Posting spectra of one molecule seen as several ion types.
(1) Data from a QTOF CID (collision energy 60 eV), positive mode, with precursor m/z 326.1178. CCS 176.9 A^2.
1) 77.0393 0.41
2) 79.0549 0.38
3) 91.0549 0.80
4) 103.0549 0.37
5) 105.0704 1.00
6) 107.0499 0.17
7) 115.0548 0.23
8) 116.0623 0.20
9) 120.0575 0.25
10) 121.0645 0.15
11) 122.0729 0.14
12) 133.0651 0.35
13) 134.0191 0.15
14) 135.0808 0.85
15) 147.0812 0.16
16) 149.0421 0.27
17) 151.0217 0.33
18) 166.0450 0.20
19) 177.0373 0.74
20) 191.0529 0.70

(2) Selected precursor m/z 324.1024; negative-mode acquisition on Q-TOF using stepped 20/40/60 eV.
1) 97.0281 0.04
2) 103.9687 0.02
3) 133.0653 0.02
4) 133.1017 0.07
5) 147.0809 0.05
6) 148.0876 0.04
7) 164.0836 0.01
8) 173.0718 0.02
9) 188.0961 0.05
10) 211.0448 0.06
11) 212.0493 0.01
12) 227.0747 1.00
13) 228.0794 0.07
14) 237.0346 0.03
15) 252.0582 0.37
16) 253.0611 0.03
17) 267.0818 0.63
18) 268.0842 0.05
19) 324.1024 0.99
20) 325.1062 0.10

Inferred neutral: 325.1105 from 326.1178 as [M+H]+, 325.1097 from 324.1024 as [M-H]-
formula: C14H19N3O4S
fragments: from the [M+H]+ precursor, 177.0373 C10H9OS+, 105.0704 C8H9+, 103.0549 C8H7+, 91.0549 C7H7+, 77.0393 C6H5+
smiles: COc1cc(C(C)C)c(S(=O)(=O)Nc2nnc(C)o2)cc1C
name: 4-methoxy-5-methyl-N-(5-methyl-1,3,4-oxadiazol-2-yl)-2-(propan-2-yl)benzene-1-sulfonamide
